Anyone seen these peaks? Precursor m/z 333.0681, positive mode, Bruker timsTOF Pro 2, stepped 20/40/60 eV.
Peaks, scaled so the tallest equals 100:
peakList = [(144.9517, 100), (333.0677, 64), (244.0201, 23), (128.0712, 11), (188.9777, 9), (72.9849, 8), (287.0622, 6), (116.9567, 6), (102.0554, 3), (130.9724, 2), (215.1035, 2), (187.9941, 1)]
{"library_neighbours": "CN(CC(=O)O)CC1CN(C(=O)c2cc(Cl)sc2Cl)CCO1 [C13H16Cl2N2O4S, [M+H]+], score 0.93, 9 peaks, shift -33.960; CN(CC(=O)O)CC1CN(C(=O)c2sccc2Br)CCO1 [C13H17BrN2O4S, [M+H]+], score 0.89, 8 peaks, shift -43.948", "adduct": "[M+H]+", "formula": "C13H17ClN2O4S", "precursor_ion": "C13H18ClN2O4S+", "smiles": "CN(CC(=O)O)CC1CN(C(=O)c2ccc(Cl)s2)CCO1", "name": "2-({[4-(5-chlorothiophene-2-carbonyl)morpholin-2-yl]methyl}(methyl)amino)acetic acid"}
